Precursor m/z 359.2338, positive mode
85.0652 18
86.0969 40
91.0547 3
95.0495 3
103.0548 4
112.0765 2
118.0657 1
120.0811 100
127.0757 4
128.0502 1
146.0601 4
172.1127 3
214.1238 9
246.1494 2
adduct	[M+H]+
neutral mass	358.2256
candidate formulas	C18H31FN2O4 (-0.7 ppm), C21H30N2O3 (+2.5 ppm), C21H33ClF2 (+7.4 ppm); 29 CHNOPSFCl formulas within 10 ppm
formula	C21H30N2O3
precursor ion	C21H31N2O3+
smiles	COC1(CC(=O)NC(Cc2ccccc2)C(=O)N2CCCCC2)CCC1
instrument	Bruker timsTOF Pro 2
collision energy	40 eV
ccs	185.9
